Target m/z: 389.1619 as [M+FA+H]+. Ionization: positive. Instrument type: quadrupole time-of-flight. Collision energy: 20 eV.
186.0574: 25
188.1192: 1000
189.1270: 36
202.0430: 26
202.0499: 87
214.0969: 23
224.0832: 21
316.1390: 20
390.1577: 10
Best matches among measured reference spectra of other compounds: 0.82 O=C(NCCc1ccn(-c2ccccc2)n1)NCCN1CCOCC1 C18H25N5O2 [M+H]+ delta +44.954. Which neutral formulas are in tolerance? C18H19FN4O2 (-0.2 ppm), C21H18N4O (+3.2 ppm), C15H20F2N4O3 (-3.5 ppm), C19H28Cl2O (-7.5 ppm), C12H26N2O7S (+9.0 ppm); 50 CHNOPSFCl formulas within 10 ppm. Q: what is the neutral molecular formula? C21H18N4O. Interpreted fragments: 188.1192 C11H14N3+. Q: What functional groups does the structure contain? amide, benzene ring, pyridine, imidazole. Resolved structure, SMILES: O=C(NCc1nc2ccccc2n1C1CC1)c1cncc2ccccc12. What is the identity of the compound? N-[(1-cyclopropyl-1H-1,3-benzodiazol-2-yl)methyl]isoquinoline-4-carboxamide.
